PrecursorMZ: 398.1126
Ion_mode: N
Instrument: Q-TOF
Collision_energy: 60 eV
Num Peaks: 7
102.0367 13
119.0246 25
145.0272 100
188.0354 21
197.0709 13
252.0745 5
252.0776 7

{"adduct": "[M-H]-", "formula": "C21H16F3N3O2", "precursor_ion": "C21H15F3N3O2-", "fragments": "252.0776 C14H10N3O2-, 197.0709 C12H9N2O-, 145.0272 C7H4F3-, 119.0246 C6H3N2O-", "smiles": "c1cc(C(=O)NCc2cccc(C(=O)Nc3ccncc3)c2)cc(C(F)(F)F)c1", "name": "N-({3-[(pyridin-4-yl)carbamoyl]phenyl}methyl)-3-(trifluoromethyl)benzamide"}
